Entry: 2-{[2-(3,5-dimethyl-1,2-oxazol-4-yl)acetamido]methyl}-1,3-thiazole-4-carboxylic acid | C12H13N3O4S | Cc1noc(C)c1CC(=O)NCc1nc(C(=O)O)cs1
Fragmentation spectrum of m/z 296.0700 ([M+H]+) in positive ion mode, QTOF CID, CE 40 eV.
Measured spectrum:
<MZ>68.049 98.006 110.060 111.986 138.055 141.012 141.996 166.991</MZ>
<rel>0.67 0.13 0.97 0.53 0.25 1.00 0.63 0.18</rel>
<ion>"C4H6N+" "C4H4NS+" "C6H8NO+" "C4H2NOS+" "C7H8NO2+" "C5H5N2OS+" "C5H4NO2S+" "C6H3N2O2S+"</ion>
Ion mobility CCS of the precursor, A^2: 155.5
